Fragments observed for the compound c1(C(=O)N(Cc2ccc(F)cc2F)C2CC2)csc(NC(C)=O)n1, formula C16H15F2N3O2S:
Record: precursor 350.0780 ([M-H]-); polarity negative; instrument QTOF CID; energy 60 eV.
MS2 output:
DOMINANT [over 30%]: [125.989; 83.026; 70.984]
INTERMEDIATE [5 to 30%]: [206.008; 200.037; 178.012; 153.013; 140.005; 99.002; 97.994]
MINOR [up to 5%]: [124.981; 93.015]
